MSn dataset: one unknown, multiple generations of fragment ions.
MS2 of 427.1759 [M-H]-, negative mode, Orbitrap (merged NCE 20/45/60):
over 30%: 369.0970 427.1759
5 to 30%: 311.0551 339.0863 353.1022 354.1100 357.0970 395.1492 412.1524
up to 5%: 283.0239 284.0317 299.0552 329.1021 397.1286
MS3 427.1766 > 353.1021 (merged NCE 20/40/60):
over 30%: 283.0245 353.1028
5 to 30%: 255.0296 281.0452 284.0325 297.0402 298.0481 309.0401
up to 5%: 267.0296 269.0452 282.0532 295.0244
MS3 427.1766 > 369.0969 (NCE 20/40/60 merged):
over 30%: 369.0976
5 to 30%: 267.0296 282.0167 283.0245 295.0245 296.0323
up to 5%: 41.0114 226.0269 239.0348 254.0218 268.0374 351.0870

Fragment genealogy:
C24H27O7- -(C4H10O)-> C20H17O6-
C24H27O7- -(C4H10)-> C20H17O7-
FORMULA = C24H28O7
SMILES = COc1c(O)cc2oc3cc(O)c(CCC(C)(C)O)c(O)c3c(=O)c2c1CC=C(C)C
NAME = Cratoxylone
